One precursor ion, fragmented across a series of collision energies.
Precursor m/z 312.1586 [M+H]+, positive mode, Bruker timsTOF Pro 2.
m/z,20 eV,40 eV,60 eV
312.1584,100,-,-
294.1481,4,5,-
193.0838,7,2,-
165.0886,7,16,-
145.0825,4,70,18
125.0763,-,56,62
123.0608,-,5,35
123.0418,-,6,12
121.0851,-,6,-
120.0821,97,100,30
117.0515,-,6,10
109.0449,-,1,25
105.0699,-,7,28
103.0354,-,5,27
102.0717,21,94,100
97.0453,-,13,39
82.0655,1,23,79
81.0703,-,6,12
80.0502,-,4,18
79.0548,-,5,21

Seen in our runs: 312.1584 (C14H22F4NO2+) tops the low-energy scan, 102.0717 (C5H9FN+) tops the high-energy scan.
fragments: 165.0886 C8H12F3+, 145.0825 C8H11F2+, 125.0763 C8H10F+, 123.0608 C8H8F+, 123.0418 C5H6F3+, 120.0821 C5H11FNO+, 109.0449 C7H6F+, 105.0699 C8H9+
formula: C14H21F4NO2
smiles: C1C(F)CC(CO)N1C(=O)CC1CCC(C(F)(F)F)CC1
